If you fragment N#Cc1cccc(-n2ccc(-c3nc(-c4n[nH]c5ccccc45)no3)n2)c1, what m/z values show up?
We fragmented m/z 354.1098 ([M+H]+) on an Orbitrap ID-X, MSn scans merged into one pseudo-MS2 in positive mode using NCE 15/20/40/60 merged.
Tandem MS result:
# moderate, 5-30%
102.0339 130.0400 159.0553 167.0479
# major, >30%
114.0338 141.0447 196.0506 214.0612
